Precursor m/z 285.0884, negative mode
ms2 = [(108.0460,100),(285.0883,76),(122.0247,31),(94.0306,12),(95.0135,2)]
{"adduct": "[M-H]-", "formula": "C15H14N2O4", "smiles": "C1COc2cc(NC(=O)c3c[nH]c(=O)cc3C)ccc2O1", "instrument": "Bruker timsTOF Pro 2", "collision_energy": "20/40/60 eV combined", "ccs": "174.0"}
